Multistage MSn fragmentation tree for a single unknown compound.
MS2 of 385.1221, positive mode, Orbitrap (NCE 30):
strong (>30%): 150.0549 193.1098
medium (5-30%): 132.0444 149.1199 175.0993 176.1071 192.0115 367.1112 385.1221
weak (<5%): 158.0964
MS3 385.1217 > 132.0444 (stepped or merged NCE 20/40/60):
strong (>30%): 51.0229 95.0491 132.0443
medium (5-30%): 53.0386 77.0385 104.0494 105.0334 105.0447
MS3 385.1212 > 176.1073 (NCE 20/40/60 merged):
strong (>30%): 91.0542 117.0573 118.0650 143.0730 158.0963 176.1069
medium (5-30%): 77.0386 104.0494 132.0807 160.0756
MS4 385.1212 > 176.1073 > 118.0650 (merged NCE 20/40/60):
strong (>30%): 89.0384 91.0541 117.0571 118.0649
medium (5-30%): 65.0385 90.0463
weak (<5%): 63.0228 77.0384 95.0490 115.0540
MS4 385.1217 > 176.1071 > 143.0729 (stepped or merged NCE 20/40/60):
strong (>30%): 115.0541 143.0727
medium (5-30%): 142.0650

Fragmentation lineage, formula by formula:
C20H21N2O4S+ -(C12H15NO3S)-> C8H6NO+
C20H21N2O4S+ -(C9H7NO3S)-> C11H14NO+ -(C3H6O)-> C8H8N+
C20H21N2O4S+ -(C9H7NO3S)-> C11H14NO+ -(CH5O)-> C10H9N+
State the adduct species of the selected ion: [M+H]+
What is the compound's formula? C20H20N2O4S
Assigned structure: CCCCN(c1ccccc1C(=O)O)S(=O)(=O)c1cccc2cccnc12
